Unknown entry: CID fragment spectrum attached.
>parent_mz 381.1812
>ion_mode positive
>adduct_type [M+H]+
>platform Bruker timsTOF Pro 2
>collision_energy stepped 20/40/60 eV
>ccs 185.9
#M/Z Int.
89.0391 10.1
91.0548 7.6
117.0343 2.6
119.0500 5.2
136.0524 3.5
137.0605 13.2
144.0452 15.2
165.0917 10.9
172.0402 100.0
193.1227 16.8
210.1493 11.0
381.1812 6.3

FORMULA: C22H24N2O4
SMILES: CCOc1ccc(CCNC(=O)c2c[nH]c(=O)c3ccccc23)cc1OCC
